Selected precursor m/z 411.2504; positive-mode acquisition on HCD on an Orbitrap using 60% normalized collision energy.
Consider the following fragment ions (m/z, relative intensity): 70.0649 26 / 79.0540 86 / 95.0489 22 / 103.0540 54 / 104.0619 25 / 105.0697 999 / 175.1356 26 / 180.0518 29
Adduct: [M+H]+
Fragments: 105.0697 C8H9+, 103.0540 C8H7+, 79.0540 C6H7+
Formula: C22H30N6O2
Class: Pteridines and derivatives
Groups: lactam; tertiary amine; aniline nitrogen; benzene ring; pyrrolidine; pyrimidine
Name: Vesatolimod
Smiles: CCCCOc1nc(N)c2c(n1)N(Cc1cccc(CN3CCCC3)c1)CC(=O)N2
